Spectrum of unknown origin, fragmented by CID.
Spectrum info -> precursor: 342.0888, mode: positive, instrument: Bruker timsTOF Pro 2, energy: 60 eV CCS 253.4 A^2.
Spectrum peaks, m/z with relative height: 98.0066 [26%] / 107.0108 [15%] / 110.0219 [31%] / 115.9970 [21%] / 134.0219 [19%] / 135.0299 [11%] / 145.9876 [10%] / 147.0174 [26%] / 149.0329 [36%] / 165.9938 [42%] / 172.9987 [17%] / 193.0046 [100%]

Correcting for [M+H]+, the parent compound comes out at 342.0888 - 1.0073 = 341.0815 Da.
88 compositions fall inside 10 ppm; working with C15H14F3N3OS (+1.6 ppm; RDBE 9).
MS2 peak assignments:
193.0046 C6H4F3N2S+, loss of C9H11NO
149.0329 C5H4F3N2+, loss of C10H11NOS
147.0174 C5H2F3N2+, loss of C10H13NOS
145.9876 C5H2F2NS+, loss of C10H13FN2O
Observed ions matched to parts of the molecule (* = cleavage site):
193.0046 *CSc1nccc(C(F)(F)F)n1
149.0329 *c1nccc(C(F)(F)F)n1
147.0174 *c1nccc(C(F)(F)F)n1
Structure: c1(NC(=O)CSc2nccc(C(F)(F)F)n2)ccc(C)cc1C (C15H14F3N3OS).
